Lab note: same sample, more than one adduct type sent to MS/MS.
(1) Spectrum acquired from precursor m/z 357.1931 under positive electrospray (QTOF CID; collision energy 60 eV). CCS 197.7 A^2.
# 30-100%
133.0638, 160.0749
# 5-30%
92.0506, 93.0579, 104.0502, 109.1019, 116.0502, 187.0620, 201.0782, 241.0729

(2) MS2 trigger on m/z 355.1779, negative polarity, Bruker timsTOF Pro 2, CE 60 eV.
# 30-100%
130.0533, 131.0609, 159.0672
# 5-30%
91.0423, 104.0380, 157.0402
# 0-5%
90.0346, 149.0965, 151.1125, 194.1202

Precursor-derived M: 356.1858 from 357.1931 as [M+H]+, 356.1852 from 355.1779 as [M-H]-.
1. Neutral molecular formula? C19H24N4O3
2. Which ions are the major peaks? from the [M+H]+ precursor, 241.0729 C12H9N4O2+; 187.0620 C9H7N4O+; 160.0749 C10H10NO+; 133.0638 C9H9O+; 109.1019 C8H13+
3. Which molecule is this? 3-cyclohexyl-3-methyl-3-{[3-(1H-1,2,3-triazol-1-yl)phenyl]carbamoyl}propanoic acid
4. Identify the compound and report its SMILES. CC(CC(=O)O)(C(=O)Nc1cccc(-n2ccnn2)c1)C1CCCCC1
